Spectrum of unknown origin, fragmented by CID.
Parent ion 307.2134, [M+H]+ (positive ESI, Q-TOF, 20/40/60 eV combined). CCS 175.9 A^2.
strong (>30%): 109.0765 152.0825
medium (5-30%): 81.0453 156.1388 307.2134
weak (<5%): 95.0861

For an [M+H]+ ion, the uncharged species has mass 307.2134 - 1.0073 = 306.2061 Da.
A 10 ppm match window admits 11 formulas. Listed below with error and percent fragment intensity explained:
C9H26N10S -0.5 ppm, 100%
C16H26N4O2 +1.8 ppm, 100%
C13H27FN4O3 -1.9 ppm, 60%
C11H27ClN8 +4.6 ppm, 60%
C14H25F3N4 +9.8 ppm, 100%
NOTE: C16H26N4O2 and C9H26N10S tie on coverage -> reporting C16H26N4O2 (+1.8 ppm, RDBE 6)
Interpreting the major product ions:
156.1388 C9H18NO+, loss of C7H9N3O
152.0825 C7H10N3O+, loss of C9H17NO
109.0765 C6H9N2+, loss of C10H18N2O2
81.0453 C4H5N2+, loss of C12H22N2O2
Note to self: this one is CCn1ccnc1CNC(=O)N1CCOCC(C2CCC2)C1, C16H26N4O2.
